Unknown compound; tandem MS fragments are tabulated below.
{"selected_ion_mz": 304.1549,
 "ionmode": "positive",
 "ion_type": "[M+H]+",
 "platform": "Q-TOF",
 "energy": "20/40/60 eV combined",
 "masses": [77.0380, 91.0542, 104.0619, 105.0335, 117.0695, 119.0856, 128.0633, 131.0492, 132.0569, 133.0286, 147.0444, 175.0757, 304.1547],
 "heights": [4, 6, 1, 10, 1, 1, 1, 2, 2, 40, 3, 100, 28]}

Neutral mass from [M+H]+: 304.1549 - 1.0073 = 303.1476 Da.
23 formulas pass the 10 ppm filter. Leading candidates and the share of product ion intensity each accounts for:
C10H21N7O2S -0.4 ppm, 71%
C17H21NO4 +1.9 ppm, 97%
C10H18FN7O3 +7.0 ppm, 74%
C8H20F3N7S +7.7 ppm, 88%
best_formula=C17H21NO4 ppm_error=+1.9 rdbe=8
How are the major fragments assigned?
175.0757 C11H11O2+, loss of C6H11NO2
147.0444 C9H7O2+, loss of C8H15NO2
133.0286 C8H5O2+, loss of C9H17NO2
105.0335 C7H5O+, loss of C10H17NO3; benzoyl
91.0542 C7H7+, loss of C10H15NO4
77.0380 C6H5+, loss of C11H17NO4; phenyl
The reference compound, CC1(C)COc2c(C(=O)N3CCC(C(=O)O)CC3)cccc21, has the formula C17H21NO4.
